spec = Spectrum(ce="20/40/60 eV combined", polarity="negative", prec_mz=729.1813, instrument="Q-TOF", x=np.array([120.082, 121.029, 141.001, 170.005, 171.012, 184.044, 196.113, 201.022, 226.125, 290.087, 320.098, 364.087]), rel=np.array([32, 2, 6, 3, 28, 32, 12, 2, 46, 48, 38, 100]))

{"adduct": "[2M-H]-", "formula": "C17H19NO6S", "precursor_ion": "C34H37N2O12S2-", "name": "2,3-dimethoxy-5-[methyl(3-methylphenyl)sulfamoyl]benzoic acid", "smiles": "COc1cc(S(=O)(=O)N(C)c2cccc(C)c2)cc(C(=O)O)c1OC"}
